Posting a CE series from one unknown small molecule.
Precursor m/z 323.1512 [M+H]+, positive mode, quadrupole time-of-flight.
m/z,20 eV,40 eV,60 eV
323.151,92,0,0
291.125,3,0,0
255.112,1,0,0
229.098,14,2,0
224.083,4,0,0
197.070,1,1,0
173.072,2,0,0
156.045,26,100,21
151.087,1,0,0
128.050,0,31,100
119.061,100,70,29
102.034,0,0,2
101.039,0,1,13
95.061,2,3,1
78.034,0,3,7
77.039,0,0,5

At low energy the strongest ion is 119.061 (C7H7N2+), but at high energy 128.050 (C9H6N+) outgrows it.
- Assigned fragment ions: 229.098 C13H13N2O2+, 156.045 C10H6NO+, 128.050 C9H6N+, 119.061 C7H7N2+
- Molecular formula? C18H18N4O2
- Molecular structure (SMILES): COC1CC(c2ncc[nH]2)N(C(=O)c2ccc3ncccc3c2)C1
- Name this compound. 6-[(4R)-2-(1H-imidazol-2-yl)-4-methoxypyrrolidine-1-carbonyl]quinoline
